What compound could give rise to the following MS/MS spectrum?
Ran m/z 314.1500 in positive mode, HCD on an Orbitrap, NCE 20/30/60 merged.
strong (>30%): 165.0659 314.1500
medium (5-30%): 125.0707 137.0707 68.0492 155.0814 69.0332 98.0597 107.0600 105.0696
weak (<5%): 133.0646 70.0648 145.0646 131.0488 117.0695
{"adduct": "[M+H]+", "neutral_mass": "313.1426", "formula": "C17H19N3O3", "smiles": "Cc1ncn(CC(=O)NCC2COc3ccccc32)c(=O)c1C"}
